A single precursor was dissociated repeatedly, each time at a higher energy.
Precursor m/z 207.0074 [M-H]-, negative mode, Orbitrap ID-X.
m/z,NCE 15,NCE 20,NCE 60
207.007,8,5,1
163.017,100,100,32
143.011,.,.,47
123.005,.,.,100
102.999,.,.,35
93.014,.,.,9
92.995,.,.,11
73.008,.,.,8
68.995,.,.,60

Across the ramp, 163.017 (C7H3F4-) is the base peak at the low end and 123.005 (C7HF2-) at the high end.
Assign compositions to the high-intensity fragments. 163.017 C7H3F4-, 143.011 C7H2F3-, 123.005 C7HF2-, 68.995 CF3-. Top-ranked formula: C8H4F4O2. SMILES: O=C(O)c1ccc(F)cc1C(F)(F)F.
